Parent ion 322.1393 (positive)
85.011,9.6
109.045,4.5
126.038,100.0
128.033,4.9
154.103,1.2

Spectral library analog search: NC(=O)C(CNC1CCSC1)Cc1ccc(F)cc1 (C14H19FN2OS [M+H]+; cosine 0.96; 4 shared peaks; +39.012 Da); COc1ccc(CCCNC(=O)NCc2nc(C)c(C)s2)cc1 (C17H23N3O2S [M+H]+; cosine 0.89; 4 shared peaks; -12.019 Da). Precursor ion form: [M+H]+. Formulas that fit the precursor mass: C16H20FN3OS (+2.8 ppm), C8H16F5N7O (-5.1 ppm), C18H18F3NO (-6.3 ppm), C8H19ClF3N7O (+8.9 ppm), C16H17F2N3O2 (+9.8 ppm); 42 CHNOPSFCl formulas within 10 ppm. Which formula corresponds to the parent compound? C16H20FN3OS. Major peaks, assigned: 126.038 C6H8NS+, 109.045 C7H6F+. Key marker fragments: 109.045 = fluorobenzyl. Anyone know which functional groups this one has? urea; benzene ring; thiazole; aryl fluoride. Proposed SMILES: Cc1nc(C(C)NC(=O)NCCCc2cccc(F)c2)cs1. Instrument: Bruker timsTOF Pro 2. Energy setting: 40 eV. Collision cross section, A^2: 168.8.
